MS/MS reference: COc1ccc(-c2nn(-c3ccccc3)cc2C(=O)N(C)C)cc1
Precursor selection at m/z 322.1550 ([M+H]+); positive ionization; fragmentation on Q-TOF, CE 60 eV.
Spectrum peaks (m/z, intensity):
| m/z | rel. int. |
|---|---|
| 234.0791 | 298 |
| 206.0817 | 279 |
| 205.0758 | 270 |
| 178.0745 | 142 |
| 146.0606 | 682 |
| 134.0609 | 141 |
| 132.0685 | 86 |
| 131.0364 | 100 |
| 116.0496 | 101 |
| 104.0496 | 353 |
| 77.0385 | 999 |
| 72.0443 | 221 |
